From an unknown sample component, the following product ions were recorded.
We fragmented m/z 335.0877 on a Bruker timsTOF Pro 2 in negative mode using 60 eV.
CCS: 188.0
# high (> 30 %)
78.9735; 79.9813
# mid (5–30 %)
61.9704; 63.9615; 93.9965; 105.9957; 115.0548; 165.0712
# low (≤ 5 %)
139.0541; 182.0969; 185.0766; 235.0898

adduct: [M-H]-
neutral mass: 336.0944
formula: C16H17FN2O3S
groups: amide, sulfonamide, benzene ring, aryl fluoride
smiles: Cc1ccc(-c2ccc(C(=O)NCCS(N)(=O)=O)c(F)c2)cc1
